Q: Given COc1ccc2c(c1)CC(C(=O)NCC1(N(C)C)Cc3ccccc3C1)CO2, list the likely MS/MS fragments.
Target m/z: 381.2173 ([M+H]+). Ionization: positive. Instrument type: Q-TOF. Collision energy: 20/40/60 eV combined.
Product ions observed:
105.0703:3 127.0546:7 128.0623:21 129.0702:100 135.0809:6 163.0757:21 191.0707:5 220.0973:10 336.1600:13 381.2178:60
